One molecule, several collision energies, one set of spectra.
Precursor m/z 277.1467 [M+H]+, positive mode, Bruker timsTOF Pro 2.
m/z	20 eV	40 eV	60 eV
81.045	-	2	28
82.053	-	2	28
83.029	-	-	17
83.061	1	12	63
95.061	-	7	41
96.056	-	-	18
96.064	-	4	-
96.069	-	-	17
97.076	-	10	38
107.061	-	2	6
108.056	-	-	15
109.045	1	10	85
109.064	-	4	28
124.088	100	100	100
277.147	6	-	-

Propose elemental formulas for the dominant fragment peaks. 109.045 C7H6F+; 108.056 C5H6N3+; 96.056 C4H6N3+; 95.061 C5H7N2+; 83.061 C4H7N2+; 82.053 C4H6N2+; 81.045 C4H5N2+
Suggest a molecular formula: C14H17FN4O
Enter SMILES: CC(Nc1cnn(C)c1)C(=O)NCc1ccccc1F
